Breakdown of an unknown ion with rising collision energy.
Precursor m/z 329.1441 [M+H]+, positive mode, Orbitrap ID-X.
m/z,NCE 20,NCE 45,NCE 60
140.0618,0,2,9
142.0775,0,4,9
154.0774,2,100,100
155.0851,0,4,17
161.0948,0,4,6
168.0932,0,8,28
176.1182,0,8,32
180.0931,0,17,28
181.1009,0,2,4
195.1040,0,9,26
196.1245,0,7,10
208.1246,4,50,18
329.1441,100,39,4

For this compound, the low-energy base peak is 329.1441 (C14H22FN4O2S+) and the high-energy base peak is 154.0774 (C7H9FN3+).
Fragments: 208.1246 C11H15FN3+; 195.1040 C9H12FN4+; 180.0931 C9H11FN3+; 176.1182 C10H14N3+; 168.0932 C8H11FN3+; 154.0774 C7H9FN3+
Formula: C14H21FN4O2S
Smiles: CCc1ncnc(N2CCC(NS(=O)(=O)C3CC3)CC2)c1F
